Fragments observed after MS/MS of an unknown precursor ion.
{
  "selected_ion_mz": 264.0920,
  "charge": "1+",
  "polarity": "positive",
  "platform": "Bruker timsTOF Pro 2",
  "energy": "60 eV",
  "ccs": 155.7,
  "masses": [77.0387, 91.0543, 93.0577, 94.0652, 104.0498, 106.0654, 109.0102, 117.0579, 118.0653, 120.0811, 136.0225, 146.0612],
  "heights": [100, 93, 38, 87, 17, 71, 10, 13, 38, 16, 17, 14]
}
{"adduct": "[M+H]+", "formula": "C11H13N5OS", "smiles": "Cn1nnnc1SCC(=O)Nc1ccccc1C"}
